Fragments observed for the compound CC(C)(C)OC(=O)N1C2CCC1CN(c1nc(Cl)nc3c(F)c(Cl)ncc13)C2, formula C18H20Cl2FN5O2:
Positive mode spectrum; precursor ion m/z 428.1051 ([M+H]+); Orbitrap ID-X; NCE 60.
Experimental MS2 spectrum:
major (above 30% of base peak): 292.0763, 328.0526
moderate (5-30%): 55.0541, 82.0649, 96.0806, 217.9684, 246.9949
minor (below 5%): 44.0495, 79.0540, 232.9792, 265.0652, 285.0108, 311.0262, 372.0424
